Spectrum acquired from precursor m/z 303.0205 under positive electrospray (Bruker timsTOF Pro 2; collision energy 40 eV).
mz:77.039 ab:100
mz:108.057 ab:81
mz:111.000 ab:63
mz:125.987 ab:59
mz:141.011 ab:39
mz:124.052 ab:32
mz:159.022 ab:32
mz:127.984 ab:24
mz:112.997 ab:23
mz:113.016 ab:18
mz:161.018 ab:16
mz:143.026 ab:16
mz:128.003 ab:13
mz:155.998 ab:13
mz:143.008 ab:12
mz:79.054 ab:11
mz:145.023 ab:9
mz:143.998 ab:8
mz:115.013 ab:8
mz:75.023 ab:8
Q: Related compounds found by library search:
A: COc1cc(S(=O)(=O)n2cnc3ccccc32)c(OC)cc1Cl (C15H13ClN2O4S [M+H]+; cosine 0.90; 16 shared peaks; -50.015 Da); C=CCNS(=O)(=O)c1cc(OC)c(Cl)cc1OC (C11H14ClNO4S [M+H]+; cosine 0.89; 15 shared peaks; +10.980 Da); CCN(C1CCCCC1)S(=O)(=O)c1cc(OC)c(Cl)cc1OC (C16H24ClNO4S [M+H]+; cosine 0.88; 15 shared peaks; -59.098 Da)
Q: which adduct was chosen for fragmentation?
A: [M+H]+
Q: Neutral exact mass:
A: 302.0128
Q: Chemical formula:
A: C11H11ClN2O4S
Q: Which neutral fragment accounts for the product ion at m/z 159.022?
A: C4H4N2O2S
Q: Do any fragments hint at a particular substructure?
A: 77.039 = phenyl
Q: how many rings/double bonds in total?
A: 7
Q: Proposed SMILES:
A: COc1cc(S(=O)(=O)n2cccn2)c(OC)cc1Cl
